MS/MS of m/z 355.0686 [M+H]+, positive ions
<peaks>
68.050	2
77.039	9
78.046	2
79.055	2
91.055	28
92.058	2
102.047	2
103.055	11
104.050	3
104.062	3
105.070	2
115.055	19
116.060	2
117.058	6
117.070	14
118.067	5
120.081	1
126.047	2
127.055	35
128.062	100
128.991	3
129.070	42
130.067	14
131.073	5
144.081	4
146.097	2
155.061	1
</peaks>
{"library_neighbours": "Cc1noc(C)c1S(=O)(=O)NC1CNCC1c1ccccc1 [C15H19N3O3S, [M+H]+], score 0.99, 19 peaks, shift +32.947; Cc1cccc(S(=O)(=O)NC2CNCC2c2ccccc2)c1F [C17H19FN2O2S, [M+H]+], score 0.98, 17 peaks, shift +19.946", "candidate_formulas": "C16H16ClFN2O2S (+2.3 ppm), C13H15Cl2F3N4 (-3.6 ppm), C9H13ClF2N8OS (+6.7 ppm); 145 CHNOPSFCl formulas within 10 ppm", "formula": "C16H16ClFN2O2S", "fragments": "128.062 C10H8+; 127.055 C10H7+; 117.070 C9H9+; 115.055 C9H7+; 91.055 C7H7+", "diagnostic_ions": "91.055 = benzyl/tropylium; 77.039 = phenyl", "groups": "secondary amine; sulfonamide; benzene ring; pyrrolidine; aryl fluoride; aryl chloride", "smiles": "O=S(=O)(NC1CNCC1c1ccccc1)c1cc(F)cc(Cl)c1", "instrument": "Bruker timsTOF Pro 2", "collision_energy": "60 eV", "ccs": "182.4"}
